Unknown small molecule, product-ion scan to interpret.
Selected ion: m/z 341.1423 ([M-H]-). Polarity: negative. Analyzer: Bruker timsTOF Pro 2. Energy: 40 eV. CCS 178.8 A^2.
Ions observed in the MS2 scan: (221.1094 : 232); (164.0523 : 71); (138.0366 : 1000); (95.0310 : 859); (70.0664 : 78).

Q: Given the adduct [M-H]-, what is the neutral mass? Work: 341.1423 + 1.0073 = 342.1496 Da.
Within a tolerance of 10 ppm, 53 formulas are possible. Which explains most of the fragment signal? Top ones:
C11H19FN10S -0.9 ppm, 100%
C18H19FN4O2 +1.1 ppm, 100%
C13H22F4N4S -1.6 ppm, 100%
Explained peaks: C18H19FN4O2 ties C11H19FN10S. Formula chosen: C18H19FN4O2 (+1.1 ppm, RDBE 11).
Consistent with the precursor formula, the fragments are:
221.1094 C12H14FN2O-, loss of C6H4N2O
164.0523 C9H7FNO-, loss of C9H11N3O
138.0366 C7H5FNO-, loss of C11H13N3O
95.0310 C6H4F-, loss of C12H14N4O2
70.0664 C4H8N-, loss of C14H10FN3O2
Possible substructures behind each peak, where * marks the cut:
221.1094 *N1CCCN(C(=O)c2ccc(F)cc2)CC1
138.0366 *N(*)C(=O)c1ccc(F)cc1
95.0310 *c1ccc(F)cc1
Solution: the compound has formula C18H19FN4O2 and SMILES O=C(Nc1ccncc1)N1CCCN(C(=O)c2ccc(F)cc2)CC1.
